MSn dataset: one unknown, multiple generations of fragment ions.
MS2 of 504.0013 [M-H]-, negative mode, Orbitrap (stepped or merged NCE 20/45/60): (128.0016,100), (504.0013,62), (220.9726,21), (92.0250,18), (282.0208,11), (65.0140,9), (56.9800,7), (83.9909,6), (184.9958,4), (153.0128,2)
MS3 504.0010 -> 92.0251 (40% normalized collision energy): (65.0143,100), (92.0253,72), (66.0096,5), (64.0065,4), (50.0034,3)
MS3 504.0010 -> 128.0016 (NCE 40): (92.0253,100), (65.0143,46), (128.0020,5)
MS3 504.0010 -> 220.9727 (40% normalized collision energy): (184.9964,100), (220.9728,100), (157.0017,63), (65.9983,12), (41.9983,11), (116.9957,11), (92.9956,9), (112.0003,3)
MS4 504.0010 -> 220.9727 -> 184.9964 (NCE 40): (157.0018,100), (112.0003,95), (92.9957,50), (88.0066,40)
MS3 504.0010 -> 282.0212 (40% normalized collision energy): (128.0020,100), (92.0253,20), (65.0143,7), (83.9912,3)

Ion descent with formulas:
C17H11Cl2F3N7O2S- -(C13H9Cl2F3N4O2S)-> C4H2N3-
C17H11Cl2F3N7O2S- -(C13H8ClF3N4O2S)-> C4H3ClN3-
FORMULA: C17H12Cl2F3N7O2S
CLASS: Organoheterocyclic compounds > Diazines > Pyrimidines and pyrimidine derivatives
SMILES: CC(NC(=O)c1ncnc(N)c1Cl)c1ncc(C(=O)Nc2cc(C(F)(F)F)c(Cl)cn2)s1
